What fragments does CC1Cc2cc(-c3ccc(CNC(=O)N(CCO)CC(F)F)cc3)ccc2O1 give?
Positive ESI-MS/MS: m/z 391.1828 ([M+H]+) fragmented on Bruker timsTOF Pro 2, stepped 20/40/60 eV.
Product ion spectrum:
**tall [> 30 %]** 223.113
**medium [5–30 %]** 152.053 [C5H8F2NO2+]	126.073 [C4H10F2NO+]	181.079 [C6H11F2N2O2+]	108.063 [C4H8F2N+]
**short [≤ 5 %]** 195.081	88.057 [C4H7FN+]	165.071	167.086	391.184 [C21H25F2N2O3+]	124.058 [C4H8F2NO+]	180.094 [C14H12+]
